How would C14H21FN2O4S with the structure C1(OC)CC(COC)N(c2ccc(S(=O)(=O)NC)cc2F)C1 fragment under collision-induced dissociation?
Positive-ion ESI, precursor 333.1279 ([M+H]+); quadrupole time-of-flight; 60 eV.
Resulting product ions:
93.014 20
107.030 13
109.045 66
116.050 18
121.033 39
123.048 24
133.046 12
134.042 24
135.048 40
136.056 58
147.060 12
148.056 58
154.065 17
160.056 11
161.063 11
162.073 13
173.064 18
174.072 73
175.080 100
215.029 24
Ion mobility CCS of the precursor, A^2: 174.8
